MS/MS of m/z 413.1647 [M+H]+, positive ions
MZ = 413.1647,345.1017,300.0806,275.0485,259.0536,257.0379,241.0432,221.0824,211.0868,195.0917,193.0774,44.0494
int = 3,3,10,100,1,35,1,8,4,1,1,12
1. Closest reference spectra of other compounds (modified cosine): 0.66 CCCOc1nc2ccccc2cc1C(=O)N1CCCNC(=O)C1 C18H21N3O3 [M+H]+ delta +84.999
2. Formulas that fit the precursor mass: C14H29F4N2O3PS (+0.4 ppm), C22H30Cl2O3 (+0.5 ppm), C21H24N4O3S (+1.2 ppm), C24H20F4N2 (+2.8 ppm); 84 CHNOPSFCl formulas within 5 ppm
3. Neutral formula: C21H24N4O3S
4. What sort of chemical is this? Organoheterocyclic compounds > Benzimidazoles > Phenylbenzimidazoles
5. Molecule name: N-CYCLOPENTYL-2-(N-METHYL2-PHENYL-1H-1,3-BENZODIAZOLE-5-SULFONAMIDO)ACETAMIDE
6. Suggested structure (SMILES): CN(CC(=O)NC1CCCC1)S(=O)(=O)c1ccc2nc(-c3ccccc3)[nH]c2c1
7. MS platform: Orbitrap ID-X
8. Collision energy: NCE 30%
